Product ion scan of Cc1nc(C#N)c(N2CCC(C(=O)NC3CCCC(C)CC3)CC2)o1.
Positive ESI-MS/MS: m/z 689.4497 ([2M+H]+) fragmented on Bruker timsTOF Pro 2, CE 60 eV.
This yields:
218.093[100.0%] 190.098[61.8%] 345.229[30.0%] 235.119[25.2%] 69.070[5.8%] 128.144[5.6%] 111.118[3.8%] 147.092[3.3%] 109.040[2.2%] 84.081[2.1%] 111.056[2.0%]
CCS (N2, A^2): 279.9
